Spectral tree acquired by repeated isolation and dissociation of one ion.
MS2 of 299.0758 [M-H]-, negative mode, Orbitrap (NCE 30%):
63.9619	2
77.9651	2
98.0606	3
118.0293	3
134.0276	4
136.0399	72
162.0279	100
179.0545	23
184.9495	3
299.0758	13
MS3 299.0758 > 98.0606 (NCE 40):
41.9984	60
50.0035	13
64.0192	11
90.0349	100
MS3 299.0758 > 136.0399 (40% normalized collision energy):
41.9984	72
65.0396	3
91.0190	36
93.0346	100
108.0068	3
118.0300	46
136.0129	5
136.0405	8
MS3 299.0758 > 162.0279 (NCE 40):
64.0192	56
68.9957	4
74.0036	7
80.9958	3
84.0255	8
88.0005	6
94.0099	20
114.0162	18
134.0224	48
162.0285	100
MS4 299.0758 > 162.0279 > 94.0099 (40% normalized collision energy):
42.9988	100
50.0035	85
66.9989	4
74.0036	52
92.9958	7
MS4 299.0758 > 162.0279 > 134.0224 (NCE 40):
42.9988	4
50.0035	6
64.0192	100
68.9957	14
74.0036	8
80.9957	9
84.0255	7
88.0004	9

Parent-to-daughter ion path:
C12H10F3N4O2- -(C5H4F3N3)-> C7H6NO2-
C12H10F3N4O2- -(C7H7NO2)-> C5H3F3N3- -(N2)-> C5H3F3N-
Molecular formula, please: C12H11F3N4O2. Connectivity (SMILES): CC(NC(=O)c1ccccc1O)c1nc(C(F)(F)F)n[nH]1.
